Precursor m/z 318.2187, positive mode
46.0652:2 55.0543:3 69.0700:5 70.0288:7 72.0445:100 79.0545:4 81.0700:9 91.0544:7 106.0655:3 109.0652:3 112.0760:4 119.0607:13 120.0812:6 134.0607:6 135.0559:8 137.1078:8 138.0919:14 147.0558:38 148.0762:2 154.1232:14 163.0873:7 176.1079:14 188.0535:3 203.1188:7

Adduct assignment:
[M+H]+
Monoisotopic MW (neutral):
317.2103
Which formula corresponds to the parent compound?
C18H27N3O2
Which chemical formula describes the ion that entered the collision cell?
C18H28N3O2+
Annotate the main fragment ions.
176.1079 C11H14NO+, 154.1232 C9H16NO+, 147.0558 C8H7N2O+, 138.0919 C8H12NO+, 72.0445 C3H6NO+
Write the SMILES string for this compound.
CC(C)c1cncc(NC(=O)C2CCC(C(=O)N(C)C)CC2)c1
Which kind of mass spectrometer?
Orbitrap ID-X
Which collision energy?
60% (normalized)
